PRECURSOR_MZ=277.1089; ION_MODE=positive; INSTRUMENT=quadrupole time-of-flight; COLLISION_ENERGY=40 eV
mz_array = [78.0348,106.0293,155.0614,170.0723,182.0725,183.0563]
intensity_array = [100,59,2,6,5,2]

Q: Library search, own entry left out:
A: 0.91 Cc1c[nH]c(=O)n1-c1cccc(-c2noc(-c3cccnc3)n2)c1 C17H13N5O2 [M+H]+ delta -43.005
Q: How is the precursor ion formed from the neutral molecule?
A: [M+H]+
Q: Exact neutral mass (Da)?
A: 276.1011
Q: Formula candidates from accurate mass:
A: C16H12N4O (+1.9 ppm), C10H14F2N4O3 (-6.4 ppm), C10H17ClN4O3 (+9.8 ppm); 26 CHNOPSFCl formulas within 10 ppm
Q: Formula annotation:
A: C16H12N4O
Q: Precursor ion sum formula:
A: C16H13N4O+
Q: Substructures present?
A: amide; pyridine
Q: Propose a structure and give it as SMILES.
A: O=C(c1cccnc1)N(c1ccccn1)c1ccccn1
